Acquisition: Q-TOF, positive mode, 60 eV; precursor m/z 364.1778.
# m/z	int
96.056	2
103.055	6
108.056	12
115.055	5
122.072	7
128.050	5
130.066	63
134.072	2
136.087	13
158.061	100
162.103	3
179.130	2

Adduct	[M+H]+
Neutral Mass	363.1695
Candidate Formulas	C20H21N5O2 (+2.7 ppm), C17H25N5O2S (-6.5 ppm), C17H27F2NO3S (+7.0 ppm), C15H19F2N9 (-7.2 ppm), C14H26ClN5O4 (+8.8 ppm); 55 CHNOPSFCl formulas within 10 ppm
Formula	C20H21N5O2
Fragments	158.061 C10H8NO+; 136.087 C7H10N3+; 130.066 C9H8N+
Smiles	O=C(Cc1cc2ccccc2[nH]c1=O)N1CCCN(c2cccnn2)CC1
